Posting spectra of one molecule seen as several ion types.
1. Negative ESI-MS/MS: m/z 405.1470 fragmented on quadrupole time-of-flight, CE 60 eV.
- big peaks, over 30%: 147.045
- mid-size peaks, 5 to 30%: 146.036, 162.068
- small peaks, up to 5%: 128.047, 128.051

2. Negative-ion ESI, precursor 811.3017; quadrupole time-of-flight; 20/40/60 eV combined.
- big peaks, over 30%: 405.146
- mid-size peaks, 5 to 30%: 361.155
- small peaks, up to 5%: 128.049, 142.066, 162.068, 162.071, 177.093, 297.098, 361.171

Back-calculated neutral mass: 406.1543 from 405.1470 as [M-H]-, 406.1545 from 811.3017 as [2M-H]-.
formula: C23H22N2O5
fragments: from the [2M-H]- precursor, 405.146 C23H21N2O5-, 361.155 C22H21N2O3-, 177.093 C11H13O2-
smiles: COc1cc2c(cc1OC)C(CC(=O)O)N(C(=O)c1cccc3cccnc13)CC2
name: 2-[6,7-dimethoxy-2-(quinoline-8-carbonyl)-1,2,3,4-tetrahydroisoquinolin-1-yl]acetic acid
